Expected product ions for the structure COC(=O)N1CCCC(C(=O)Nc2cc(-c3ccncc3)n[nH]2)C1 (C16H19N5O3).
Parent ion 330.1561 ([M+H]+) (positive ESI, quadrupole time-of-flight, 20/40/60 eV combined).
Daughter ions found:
330.1562   100 C16H20N5O3+ / 161.0822   25 C8H9N4+ / 187.0617   21 C9H7N4O+ / 131.0609   14 / 132.0690   7 / 312.1477   7 C16H18N5O2+ / 142.0891   6 / 116.0480   6 / 298.1324   6 C15H16N5O2+ / 79.0416   5 C5H5N+ / 160.0743   5 / 117.0572   5 / 280.1195   4 C15H14N5O+ / 217.1333   4 / 104.0501   3 / 105.0692   3
